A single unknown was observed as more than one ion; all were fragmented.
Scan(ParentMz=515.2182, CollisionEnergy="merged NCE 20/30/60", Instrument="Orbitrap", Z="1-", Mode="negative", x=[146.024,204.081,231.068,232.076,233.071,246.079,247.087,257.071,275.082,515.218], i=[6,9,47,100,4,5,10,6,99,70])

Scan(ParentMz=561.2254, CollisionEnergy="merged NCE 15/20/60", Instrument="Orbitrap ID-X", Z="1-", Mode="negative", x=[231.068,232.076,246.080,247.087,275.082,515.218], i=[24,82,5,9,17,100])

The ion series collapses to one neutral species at 516.2255 from 515.2182 as [M-H]-, 516.2272 from 561.2254 as [M+HCOO]-.
- Predicted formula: C31H28N6O2
- Fragment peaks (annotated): from the [M+HCOO]- precursor, 515.218 C31H27N6O2-; 275.082 C17H11N2O2-; 247.087 C16H11N2O-; 232.076 C16H10NO-
- Molecular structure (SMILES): Cn1cnc(Cn2ccc3ccc(CNCc4[nH]c5ccccc5c4C4NC(=O)c5ccc(O)cc54)cc32)c1
